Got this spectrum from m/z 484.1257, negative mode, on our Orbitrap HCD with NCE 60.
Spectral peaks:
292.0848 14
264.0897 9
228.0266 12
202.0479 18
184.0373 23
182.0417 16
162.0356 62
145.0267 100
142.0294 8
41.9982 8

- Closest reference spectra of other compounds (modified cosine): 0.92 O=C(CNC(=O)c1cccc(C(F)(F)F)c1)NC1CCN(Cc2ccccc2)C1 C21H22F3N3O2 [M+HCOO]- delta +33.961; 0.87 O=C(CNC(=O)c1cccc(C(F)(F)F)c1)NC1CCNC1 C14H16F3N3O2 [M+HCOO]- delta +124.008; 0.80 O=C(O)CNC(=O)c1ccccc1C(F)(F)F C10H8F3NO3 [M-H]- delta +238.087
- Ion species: [M+HCOO]-
- Calc. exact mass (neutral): 439.1274
- Formula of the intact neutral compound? C21H21ClF3N3O2
- Assign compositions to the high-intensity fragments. 292.0848 C14H15ClN3O2-; 264.0897 C13H15ClN3O-; 184.0373 C9H5F3N-; 182.0417 C9H6F2NO-; 162.0356 C9H5FNO-; 145.0267 C7H4F3-; 142.0294 C9H4NO-; 41.9982 CNO-
- What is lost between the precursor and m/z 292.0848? C8H7F3O2
- functional_groups: amide; tertiary amine; benzene ring; pyrrolidine; trifluoromethyl; aryl chloride
- In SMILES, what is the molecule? O=C(CNC(=O)c1cccc(C(F)(F)F)c1)NC1CCN(Cc2ccc(Cl)cc2)C1
- What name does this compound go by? CCR2 antagonist 4
